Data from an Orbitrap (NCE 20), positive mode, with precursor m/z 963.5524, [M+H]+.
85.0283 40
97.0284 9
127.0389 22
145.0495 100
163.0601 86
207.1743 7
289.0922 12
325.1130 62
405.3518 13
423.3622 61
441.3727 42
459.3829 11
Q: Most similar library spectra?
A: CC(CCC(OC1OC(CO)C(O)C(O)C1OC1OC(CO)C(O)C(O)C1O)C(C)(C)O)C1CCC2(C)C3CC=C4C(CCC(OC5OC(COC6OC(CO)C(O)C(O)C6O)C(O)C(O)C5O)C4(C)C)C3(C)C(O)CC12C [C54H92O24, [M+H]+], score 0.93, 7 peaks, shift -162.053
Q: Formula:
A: C48H82O19
Q: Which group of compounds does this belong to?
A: Steroids and steroid derivatives
Q: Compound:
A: Mogroside III A1
Q: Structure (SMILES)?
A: CC(CCC(OC1OC(COC2OC(CO)C(O)C(O)C2O)C(O)C(O)C1OC1OC(CO)C(O)C(O)C1O)C(C)(C)O)C1CCC2(C)C3CC=C4C(CCC(O)C4(C)C)C3(C)C(O)CC12C
